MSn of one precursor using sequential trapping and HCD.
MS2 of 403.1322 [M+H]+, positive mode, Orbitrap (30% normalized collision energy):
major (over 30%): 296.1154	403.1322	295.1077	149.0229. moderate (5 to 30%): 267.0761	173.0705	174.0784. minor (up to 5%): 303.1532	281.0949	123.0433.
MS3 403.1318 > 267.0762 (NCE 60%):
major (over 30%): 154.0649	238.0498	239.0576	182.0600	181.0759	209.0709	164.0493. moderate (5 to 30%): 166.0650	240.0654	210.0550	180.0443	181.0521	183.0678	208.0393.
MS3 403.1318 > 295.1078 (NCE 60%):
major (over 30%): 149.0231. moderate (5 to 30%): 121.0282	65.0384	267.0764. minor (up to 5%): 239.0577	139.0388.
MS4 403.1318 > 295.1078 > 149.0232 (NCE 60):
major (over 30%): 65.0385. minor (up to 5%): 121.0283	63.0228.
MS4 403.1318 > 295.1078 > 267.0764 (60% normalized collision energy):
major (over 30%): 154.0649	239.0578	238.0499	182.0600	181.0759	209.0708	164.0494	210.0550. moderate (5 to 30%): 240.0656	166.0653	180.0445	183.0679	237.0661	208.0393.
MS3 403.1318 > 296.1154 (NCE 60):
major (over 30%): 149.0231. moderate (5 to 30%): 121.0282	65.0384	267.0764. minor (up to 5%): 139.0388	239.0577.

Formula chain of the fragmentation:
C20H23N2O5S+ -(C5H12O2S)-> C15H11N2O3+
C20H23N2O5S+ -(C3H8O2S)-> C17H15N2O3+ -(C9H10N2)-> C8H5O3+
C20H23N2O5S+ -(C3H8O2S)-> C17H15N2O3+ -(C2H4)-> C15H11N2O3+
C20H23N2O5S+ -(C3H7O2S)-> C17H16N2O3+
Chemical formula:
C20H22N2O5S
Can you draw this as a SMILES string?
CCCS(=O)(=O)N1CCCc2ccc(NC(=O)c3ccc4c(c3)OCO4)cc21
